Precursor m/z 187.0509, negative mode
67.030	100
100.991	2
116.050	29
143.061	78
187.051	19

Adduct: [M-H]-
Neutral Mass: 188.0586
Candidate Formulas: C10H8N2O2 (-2.1 ppm), C5H9ClN6 (+2.4 ppm), C5H8F4N2O (+4.8 ppm); 4 CHNOPSFCl formulas within 5 ppm
Formula: C10H8N2O2
Name: 3-(1H-pyrazol-1-yl)benzoic acid
Smiles: O=C(O)c1cccc(-n2cccn2)c1
Instrument: Orbitrap ID-X
Collision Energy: stepped or merged NCE 20/30/60
